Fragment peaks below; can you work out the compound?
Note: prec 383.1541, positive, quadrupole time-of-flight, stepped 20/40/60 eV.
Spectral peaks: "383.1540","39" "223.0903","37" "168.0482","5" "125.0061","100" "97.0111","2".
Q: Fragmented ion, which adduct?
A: [M+H]+
Q: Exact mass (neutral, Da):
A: 382.1463
Q: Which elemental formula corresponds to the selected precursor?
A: C20H23N4O2S+
Q: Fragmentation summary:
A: 223.0903 C11H15N2OS+; 168.0482 C8H10NOS+; 125.0061 C6H5OS+
Q: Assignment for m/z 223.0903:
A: C11H15N2OS+
Q: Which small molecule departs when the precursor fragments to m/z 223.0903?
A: C9H8N2O
Q: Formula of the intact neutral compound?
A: C20H22N4O2S
Q: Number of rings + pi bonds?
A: 12
Q: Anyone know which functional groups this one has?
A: amide, tertiary amine, benzene ring, piperazine, thiophene, pyrimidine
Q: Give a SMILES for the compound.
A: Cc1ccc(C(=O)N2CCN(Cc3nc4ccccc4c(=O)n3C)CC2)s1
Q: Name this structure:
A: 3-methyl-2-{[4-(5-methylthiophene-2-carbonyl)piperazin-1-yl]methyl}-3,4-dihydroquinazolin-4-one
